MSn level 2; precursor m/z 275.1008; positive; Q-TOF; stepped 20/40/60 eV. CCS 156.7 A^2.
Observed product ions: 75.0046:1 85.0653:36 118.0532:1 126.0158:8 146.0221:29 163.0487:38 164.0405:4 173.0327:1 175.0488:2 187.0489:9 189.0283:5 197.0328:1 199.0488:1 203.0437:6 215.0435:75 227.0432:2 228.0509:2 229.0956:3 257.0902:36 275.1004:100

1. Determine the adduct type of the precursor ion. [M+H]+
2. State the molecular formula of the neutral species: C12H13F3N2O2
3. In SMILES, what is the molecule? CC1CCC(C(=O)Nc2cc(C(F)(F)F)ccn2)O1
